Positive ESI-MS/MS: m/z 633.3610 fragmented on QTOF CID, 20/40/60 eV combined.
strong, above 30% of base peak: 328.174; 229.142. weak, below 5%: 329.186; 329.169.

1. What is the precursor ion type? [2M+Na]+
2. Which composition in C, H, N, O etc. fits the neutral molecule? C15H23N5O2
3. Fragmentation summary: 328.174 C15H23N5NaO2+; 229.142 C11H18N4Na+
4. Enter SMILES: CNC(=O)CC(=O)N(C)C1CCCN(c2ccc(C)nn2)C1
5. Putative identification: N,N'-dimethyl-N'-[1-(6-methylpyridazin-3-yl)piperidin-3-yl]propanediamide
